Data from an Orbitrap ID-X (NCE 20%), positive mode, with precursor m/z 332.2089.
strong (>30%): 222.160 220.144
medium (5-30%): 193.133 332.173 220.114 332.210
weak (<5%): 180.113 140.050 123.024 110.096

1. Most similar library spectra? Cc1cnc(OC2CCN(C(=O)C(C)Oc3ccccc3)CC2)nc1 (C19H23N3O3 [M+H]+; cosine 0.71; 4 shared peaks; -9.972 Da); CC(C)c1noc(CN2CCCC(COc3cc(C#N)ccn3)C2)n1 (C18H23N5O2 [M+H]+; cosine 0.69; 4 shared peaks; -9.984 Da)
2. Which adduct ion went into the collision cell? [M+H]+
3. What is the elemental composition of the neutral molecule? C17H25N5O2
4. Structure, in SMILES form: Cc1cnc(OCC2CCCN(Cc3nc(C(C)C)no3)C2)nc1
